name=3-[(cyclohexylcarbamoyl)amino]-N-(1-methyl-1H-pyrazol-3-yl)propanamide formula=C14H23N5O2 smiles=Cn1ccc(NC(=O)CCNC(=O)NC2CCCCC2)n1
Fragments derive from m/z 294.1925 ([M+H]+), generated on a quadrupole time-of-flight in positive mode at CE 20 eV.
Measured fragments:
high (over 30%)	169.109 [C7H13N4O+] / 98.072 [C4H8N3+]
mid (5 to 30%)	197.129 [C10H17N2O2+] / 195.088 [C8H11N4O2+] / 152.082 [C7H10N3O+] / 140.083 [C6H10N3O+]
low (up to 5%)	100.113 [C6H14N+]
CCS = 175.1
